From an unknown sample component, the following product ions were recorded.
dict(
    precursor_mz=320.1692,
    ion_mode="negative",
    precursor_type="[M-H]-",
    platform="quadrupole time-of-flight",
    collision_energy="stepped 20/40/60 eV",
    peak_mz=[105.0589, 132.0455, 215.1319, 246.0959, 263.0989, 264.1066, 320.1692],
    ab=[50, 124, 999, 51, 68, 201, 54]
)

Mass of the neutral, [M-H]- basis: 320.1692 + 1.0073 = 321.1765 Da
Tolerance 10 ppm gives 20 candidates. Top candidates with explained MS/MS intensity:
C16H21F2N5 -0.1 ppm, 100%
C18H27NO2S +0.7 ppm, 100%
C14H23N7S +9.1 ppm, 100%
On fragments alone C18H27NO2S and C16H21F2N5 are a draw. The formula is C18H27NO2S (+0.7 ppm, RDBE 6).
Major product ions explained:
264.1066 C14H18NO2S-, loss of butene (C4H8)
263.0989 C14H17NO2S-, loss of C4H9
246.0959 C14H16NOS-, loss of C4H10O
215.1319 C14H17NO-, loss of C4H9OS
132.0455 C8H6NO-, loss of C10H20OS
Product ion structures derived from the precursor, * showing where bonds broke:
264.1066 *S(=O)Cc1cccc(NC(=O)C2CCCCC2)c1
263.0989 *S(=O)Cc1cccc(NC(=O)C2CCCCC2)c1
215.1319 *Cc1cccc(NC(=O)C2CCCCC2)c1
132.0455 *Cc1cccc(NC(*)=O)c1
Structure: CC(C)(C)S(=O)Cc1cccc(NC(=O)C2CCCCC2)c1 (C18H27NO2S).
